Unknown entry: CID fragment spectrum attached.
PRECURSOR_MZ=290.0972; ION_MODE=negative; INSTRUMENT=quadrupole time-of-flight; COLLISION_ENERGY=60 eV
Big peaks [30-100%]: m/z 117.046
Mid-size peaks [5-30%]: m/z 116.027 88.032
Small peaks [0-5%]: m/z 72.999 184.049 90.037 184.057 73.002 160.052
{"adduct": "[M-H]-", "formula": "C14H17N3O2S", "smiles": "CC1(C)CN(C(=O)c2n[nH]c3ccccc23)CCS1=O"}
